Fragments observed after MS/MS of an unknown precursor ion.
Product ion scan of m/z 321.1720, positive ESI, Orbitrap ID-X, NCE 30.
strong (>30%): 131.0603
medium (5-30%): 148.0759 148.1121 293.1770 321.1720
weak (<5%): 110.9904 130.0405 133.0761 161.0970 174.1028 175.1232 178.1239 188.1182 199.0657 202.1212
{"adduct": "[M+H]+", "formula": "C19H20N4O", "smiles": "O=C1CN(Cc2cn3ccccc3n2)CCN1Cc1ccccc1"}
